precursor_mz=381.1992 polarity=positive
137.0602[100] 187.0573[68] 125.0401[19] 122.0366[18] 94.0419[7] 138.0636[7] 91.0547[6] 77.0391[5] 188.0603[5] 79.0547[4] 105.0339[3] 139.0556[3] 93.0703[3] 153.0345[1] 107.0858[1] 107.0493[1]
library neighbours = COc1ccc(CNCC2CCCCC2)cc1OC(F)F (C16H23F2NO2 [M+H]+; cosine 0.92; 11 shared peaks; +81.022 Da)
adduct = [M+H]+
neutral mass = 380.1911
formula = C20H26F2N2O3
precursor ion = C20H27F2N2O3+
fragments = 187.0573 C9H9F2O2+; 137.0602 C8H9O2+; 125.0401 C7H6FO+
smiles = COc1ccc(CNC(=O)N2CC3(CC=CC3)C2C(C)C)cc1OC(F)F
instrument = Bruker timsTOF Pro 2
collision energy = 60 eV
ccs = 190.2
